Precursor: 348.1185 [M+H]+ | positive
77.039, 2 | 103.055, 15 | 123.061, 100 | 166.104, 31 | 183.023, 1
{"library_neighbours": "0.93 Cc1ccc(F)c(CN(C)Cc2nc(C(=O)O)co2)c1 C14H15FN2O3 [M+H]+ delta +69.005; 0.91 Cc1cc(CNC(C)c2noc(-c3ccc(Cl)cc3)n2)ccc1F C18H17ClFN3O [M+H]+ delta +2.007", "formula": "C17H18FN3O2S", "smiles": "c1cc(F)ccc1CCN(C)CC1=Nc2ccccc2S(=O)(=O)N1", "instrument": "Bruker timsTOF Pro 2", "collision_energy": "40 eV", "ccs": "177.1"}
